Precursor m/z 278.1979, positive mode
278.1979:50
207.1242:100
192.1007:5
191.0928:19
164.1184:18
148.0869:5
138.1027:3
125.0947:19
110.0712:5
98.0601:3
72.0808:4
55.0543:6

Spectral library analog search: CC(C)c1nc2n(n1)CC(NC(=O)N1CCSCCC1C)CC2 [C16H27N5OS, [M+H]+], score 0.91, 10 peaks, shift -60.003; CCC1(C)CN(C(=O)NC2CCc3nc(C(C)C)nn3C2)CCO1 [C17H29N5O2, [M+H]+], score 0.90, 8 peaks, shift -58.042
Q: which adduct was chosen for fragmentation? [M+H]+
Deduce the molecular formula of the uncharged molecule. C14H23N5O
Sum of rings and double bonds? 6
Predicted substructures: urea, pyrrolidine
Q: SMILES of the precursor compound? CC(C)c1nnc2n1CC(NC(=O)N1CCCC1)CC2
Instrument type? Orbitrap ID-X, MSn scans merged into one pseudo-MS2
Energy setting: merged NCE 20/30/40/60
